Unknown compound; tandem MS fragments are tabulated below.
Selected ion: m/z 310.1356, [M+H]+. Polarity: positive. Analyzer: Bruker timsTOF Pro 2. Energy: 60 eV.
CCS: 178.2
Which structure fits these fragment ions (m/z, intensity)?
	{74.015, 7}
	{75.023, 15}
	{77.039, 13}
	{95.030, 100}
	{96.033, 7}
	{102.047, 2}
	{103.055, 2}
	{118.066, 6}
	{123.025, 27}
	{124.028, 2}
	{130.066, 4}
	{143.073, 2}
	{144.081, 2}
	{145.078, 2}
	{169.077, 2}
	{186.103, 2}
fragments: 123.025 C7H4FO+, 95.030 C6H4F+, 75.023 C6H3+
formula: C18H16FN3O
rdbe: 12
groups: amide, benzene ring, pyrazole, aryl fluoride
name: N-(3,5-dimethyl-1-phenyl-1H-pyrazol-4-yl)-3-fluorobenzamide
smiles: c1(C)c(NC(=O)c2cccc(F)c2)c(C)nn1-c1ccccc1
